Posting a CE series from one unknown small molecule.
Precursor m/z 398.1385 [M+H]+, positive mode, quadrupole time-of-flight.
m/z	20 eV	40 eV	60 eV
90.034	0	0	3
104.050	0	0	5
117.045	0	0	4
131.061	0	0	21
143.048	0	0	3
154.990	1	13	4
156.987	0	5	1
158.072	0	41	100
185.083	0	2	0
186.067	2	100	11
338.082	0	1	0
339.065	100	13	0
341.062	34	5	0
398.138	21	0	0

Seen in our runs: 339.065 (C17H12ClN4O2+) tops the low-energy scan, 158.072 (C9H8N3+) tops the high-energy scan.
1. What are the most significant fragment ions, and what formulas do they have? 339.065 C17H12ClN4O2+, 158.072 C9H8N3+
2. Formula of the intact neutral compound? C20H20ClN5O2
3. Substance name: N-[3-chloro-4-(propylcarbamoyl)phenyl]-5-(1-methyl-1H-pyrazol-4-yl)pyridine-3-carboxamide
4. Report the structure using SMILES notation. CCCNC(=O)c1ccc(NC(=O)c2cncc(-c3cnn(C)c3)c2)cc1Cl
